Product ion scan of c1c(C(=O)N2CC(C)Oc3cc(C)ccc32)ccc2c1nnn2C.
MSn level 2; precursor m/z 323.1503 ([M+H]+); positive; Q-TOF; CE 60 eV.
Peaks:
133.064 (100) <C9H9O+>; 104.050 (26) <C7H6N+>; 132.045 (11) <C8H6NO+>; 117.022 (7); 77.040 (6) <C6H5+>; 132.056 (5) <C7H6N3+>; 90.035 (4) <C6H4N+>; 159.067 (3) <C8H7N4+>; 78.035 (3)
Ion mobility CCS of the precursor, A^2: 179.5
